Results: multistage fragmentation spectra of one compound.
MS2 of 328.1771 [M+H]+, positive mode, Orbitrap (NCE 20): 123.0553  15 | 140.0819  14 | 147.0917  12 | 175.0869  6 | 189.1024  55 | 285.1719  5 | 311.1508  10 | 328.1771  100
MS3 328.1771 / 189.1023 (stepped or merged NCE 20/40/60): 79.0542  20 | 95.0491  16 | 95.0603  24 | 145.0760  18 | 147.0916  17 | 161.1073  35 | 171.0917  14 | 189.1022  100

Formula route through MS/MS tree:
C17H22N5O2+, minus C6H9N3O gives C11H13N2O+
{"formula": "C17H21N5O2", "smiles": "Cn1nccc1C12CCC(C1)C2C(=O)NCCc1cnc(=O)[nH]c1"}
